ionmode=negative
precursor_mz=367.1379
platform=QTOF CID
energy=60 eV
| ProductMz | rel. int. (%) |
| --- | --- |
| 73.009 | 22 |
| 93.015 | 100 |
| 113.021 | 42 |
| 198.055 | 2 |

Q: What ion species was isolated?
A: [M-H]-
Q: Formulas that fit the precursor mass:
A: C15H24N6OS2 (-0.3 ppm), C20H18F2N4O (+0.8 ppm), C16H27Cl2FN2O2 (+4.9 ppm), C12H19F3N6O4 (+8.7 ppm), C18H20N6OS (+8.8 ppm); 92 CHNOPSFCl formulas within 10 ppm
Q: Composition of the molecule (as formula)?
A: C20H18F2N4O
Q: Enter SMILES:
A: O=C(Nc1ccc(-c2nnc3n2CCCCC3)cc1)c1cc(F)cc(F)c1
Q: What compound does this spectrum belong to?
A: 3,5-difluoro-N-(4-{5H,6H,7H,8H,9H-[1,2,4]triazolo[4,3-a]azepin-3-yl}phenyl)benzamide
